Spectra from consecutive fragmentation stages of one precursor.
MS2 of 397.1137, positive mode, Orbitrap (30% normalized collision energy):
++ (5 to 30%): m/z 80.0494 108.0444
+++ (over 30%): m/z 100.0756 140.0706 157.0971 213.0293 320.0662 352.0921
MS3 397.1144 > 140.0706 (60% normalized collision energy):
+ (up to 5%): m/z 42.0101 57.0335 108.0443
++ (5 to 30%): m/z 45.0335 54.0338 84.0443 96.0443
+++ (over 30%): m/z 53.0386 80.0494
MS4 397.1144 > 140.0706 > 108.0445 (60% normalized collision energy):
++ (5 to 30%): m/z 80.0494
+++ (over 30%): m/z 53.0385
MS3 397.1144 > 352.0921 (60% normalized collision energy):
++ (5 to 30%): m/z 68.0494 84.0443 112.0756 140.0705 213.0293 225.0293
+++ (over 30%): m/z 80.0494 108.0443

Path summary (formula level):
C17H19F2N4O3S+ -(C10H9F2N3OS)-> C7H10NO2+ -(CH4O)-> C6H6NO+
C17H19F2N4O3S+ -(CH3NO)-> C16H16F2N3O2S+
adduct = [M+H]+
formula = C17H18F2N4O3S
smiles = COC1CC(C(N)=O)N(CC(=O)Nc2nc(-c3ccc(F)c(F)c3)cs2)C1
